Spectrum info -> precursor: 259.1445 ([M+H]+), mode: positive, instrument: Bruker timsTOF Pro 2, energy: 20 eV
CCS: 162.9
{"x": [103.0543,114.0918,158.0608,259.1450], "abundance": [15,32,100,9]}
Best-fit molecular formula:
C15H18N2O2
Assigned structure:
CC1COCCN1Cc1ncc(-c2ccccc2)o1
